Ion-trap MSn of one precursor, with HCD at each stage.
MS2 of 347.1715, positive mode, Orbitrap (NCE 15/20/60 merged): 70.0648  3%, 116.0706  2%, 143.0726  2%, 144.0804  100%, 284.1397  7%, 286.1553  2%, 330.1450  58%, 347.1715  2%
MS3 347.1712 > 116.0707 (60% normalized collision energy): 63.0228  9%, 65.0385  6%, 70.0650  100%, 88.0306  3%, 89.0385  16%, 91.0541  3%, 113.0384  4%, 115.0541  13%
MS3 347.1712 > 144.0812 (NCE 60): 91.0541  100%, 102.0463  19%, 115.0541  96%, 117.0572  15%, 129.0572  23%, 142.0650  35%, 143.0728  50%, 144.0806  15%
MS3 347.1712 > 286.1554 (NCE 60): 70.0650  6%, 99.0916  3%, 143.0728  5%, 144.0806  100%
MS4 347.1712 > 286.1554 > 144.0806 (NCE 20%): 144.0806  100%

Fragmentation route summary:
C17H23N4O4+ -(C12H13N3O2)-> C5H10NO2+
C17H23N4O4+ -(C7H13N3O4)-> C10H10N+
C17H23N4O4+ -(CH3NO2)-> C16H20N3O2+ -(C6H10N2O2)-> C10H10N+
ADDUCT	[M+H]+
FORMULA	C17H22N4O4
SMILES	Cc1cccc2c1ccn2CC(=O)NC(CCCNC(N)=O)C(=O)O
